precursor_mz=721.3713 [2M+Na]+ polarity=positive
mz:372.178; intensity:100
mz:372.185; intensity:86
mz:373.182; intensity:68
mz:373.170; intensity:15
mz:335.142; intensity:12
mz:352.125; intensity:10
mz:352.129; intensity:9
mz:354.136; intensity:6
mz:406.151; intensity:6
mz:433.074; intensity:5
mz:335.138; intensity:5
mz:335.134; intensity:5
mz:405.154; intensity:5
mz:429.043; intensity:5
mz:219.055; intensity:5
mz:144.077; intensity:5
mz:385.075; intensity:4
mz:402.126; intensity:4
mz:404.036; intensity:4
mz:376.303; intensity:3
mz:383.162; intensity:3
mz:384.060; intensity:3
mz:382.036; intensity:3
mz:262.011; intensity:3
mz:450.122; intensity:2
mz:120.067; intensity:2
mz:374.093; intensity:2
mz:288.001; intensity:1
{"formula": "C20H23N5O", "fragments": "372.178 C20H23N5NaO+", "rdbe": "12", "smiles": "O=C(CCc1c[nH]c2ccccc12)NC1CCN(c2ncccn2)CC1", "instrument": "Bruker timsTOF Pro 2", "collision_energy": "40 eV", "ccs": "257.6"}
